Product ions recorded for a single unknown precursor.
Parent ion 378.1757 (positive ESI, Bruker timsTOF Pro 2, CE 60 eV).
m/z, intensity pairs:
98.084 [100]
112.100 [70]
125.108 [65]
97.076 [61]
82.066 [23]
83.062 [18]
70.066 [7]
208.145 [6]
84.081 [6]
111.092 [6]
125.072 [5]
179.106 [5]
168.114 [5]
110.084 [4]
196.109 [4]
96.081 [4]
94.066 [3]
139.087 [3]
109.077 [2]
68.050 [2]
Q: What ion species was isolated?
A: [M+H]+
Q: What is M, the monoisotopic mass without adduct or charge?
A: 377.1675
Q: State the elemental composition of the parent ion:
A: C15H23F3N5O3+
Q: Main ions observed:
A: 208.145 C11H18N3O+; 125.108 C7H13N2+; 112.100 C6H12N2+; 98.084 C5H10N2+; 97.076 C5H9N2+; 83.062 C4H7N2+; 82.066 C5H8N+; 70.066 C4H8N+
Q: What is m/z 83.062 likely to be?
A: C4H7N2+
Q: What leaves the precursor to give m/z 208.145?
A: C4H5F3N2O2
Q: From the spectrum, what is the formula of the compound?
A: C15H22F3N5O3
Q: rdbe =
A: 6
Q: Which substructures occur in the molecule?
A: amide, tertiary amine, urea, piperazine, trifluoromethyl
Q: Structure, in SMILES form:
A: FC(F)(F)CNC(=O)NC(=O)C(C)N1CCN(Cc2cc(C)on2)CC1
Q: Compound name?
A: 1-(2-{4-[(5-methyl-1,2-oxazol-3-yl)methyl]piperazin-1-yl}propanoyl)-3-(2,2,2-trifluoroethyl)urea
